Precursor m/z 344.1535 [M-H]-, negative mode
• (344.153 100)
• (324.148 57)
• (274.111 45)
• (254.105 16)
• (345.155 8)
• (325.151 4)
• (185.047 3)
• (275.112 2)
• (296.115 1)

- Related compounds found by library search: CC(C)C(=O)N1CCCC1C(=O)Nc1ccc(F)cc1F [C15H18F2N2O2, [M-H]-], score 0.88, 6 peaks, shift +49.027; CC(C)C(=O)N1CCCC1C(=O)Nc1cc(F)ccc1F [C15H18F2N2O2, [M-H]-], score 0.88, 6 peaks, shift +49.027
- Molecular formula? C17H20FN5O2
- Which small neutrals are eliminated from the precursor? FH (hydrogen fluoride) to 324.148
- Groups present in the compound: amide; benzene ring; pyrrolidine; aryl fluoride
- Putative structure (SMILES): CCCC(=O)N1CCCC1C(=O)Nc1ccc(-c2nc[nH]n2)cc1F
- Which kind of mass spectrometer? Bruker timsTOF Pro 2
- Energy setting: 20 eV
- Collision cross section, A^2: 187.1
